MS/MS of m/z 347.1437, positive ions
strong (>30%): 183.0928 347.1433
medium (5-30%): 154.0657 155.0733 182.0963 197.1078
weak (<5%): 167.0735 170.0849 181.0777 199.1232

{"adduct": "[M+H]+", "formula": "C18H22N2O3S", "fragments": "197.1078 C13H13N2+; 183.0928 C12H11N2+; 182.0963 C13H12N+; 154.0657 C11H8N+", "smiles": "COCC1(S(=O)(=O)NC(C)c2ccc(-c3cccnc3)cc2)CC1", "instrument": "Bruker timsTOF Pro 2", "collision_energy": "stepped 20/40/60 eV", "ccs": "194.0"}
